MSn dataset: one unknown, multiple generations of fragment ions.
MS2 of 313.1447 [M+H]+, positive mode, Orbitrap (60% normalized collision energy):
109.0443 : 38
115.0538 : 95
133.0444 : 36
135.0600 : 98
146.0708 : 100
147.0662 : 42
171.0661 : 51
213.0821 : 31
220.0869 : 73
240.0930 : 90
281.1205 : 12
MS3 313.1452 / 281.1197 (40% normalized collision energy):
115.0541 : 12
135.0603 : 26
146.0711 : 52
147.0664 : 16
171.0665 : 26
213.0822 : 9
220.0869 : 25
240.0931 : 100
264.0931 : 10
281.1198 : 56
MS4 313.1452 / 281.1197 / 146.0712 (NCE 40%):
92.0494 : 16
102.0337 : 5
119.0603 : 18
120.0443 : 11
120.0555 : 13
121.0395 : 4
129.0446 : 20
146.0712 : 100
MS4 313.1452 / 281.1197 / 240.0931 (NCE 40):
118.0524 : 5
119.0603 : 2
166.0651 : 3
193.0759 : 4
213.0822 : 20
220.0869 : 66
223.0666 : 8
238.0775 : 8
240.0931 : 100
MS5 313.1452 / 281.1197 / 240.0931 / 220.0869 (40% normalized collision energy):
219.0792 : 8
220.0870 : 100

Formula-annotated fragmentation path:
C17H18FN4O+, minus CH4O gives C16H14FN4+, minus C2H3N gives C14H11FN3+, minus FH gives C14H10N3+
Q: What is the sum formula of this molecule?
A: C17H17FN4O
Q: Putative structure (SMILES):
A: COC(C)(CNc1ncnc2ncccc12)c1ccccc1F
